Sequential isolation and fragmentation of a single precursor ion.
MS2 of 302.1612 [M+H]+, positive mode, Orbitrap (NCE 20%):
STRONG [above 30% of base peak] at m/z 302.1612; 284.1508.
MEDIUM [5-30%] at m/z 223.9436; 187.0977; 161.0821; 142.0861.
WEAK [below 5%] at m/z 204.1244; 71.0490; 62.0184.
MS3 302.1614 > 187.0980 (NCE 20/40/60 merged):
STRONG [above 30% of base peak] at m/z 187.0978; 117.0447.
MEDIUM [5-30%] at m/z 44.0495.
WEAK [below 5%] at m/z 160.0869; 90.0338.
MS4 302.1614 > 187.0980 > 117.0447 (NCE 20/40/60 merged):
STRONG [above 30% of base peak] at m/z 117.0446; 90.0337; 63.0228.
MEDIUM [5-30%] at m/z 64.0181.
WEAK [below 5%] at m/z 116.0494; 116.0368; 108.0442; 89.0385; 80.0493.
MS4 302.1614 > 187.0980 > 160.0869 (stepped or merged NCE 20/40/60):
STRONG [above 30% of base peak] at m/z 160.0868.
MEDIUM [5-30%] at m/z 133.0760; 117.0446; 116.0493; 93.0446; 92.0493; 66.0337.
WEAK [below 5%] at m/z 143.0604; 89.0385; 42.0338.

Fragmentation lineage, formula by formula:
C15H20N5O2+ -(C5H9NO2)-> C10H11N4+ -(CHN)-> C9H10N3+
1. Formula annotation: C15H19N5O2
2. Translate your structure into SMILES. O=C(NCCNc1cc(-n2cccc2)ncn1)C1CCCO1
